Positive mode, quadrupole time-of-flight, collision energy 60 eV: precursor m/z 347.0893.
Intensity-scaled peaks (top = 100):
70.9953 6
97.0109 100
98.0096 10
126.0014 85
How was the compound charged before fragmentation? [M+H]+
Molecular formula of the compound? C17H18N2O2S2
Proposed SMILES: O=C(Nc1ccc(C(=O)N(Cc2ccsc2)C2CC2)s1)C1CC1
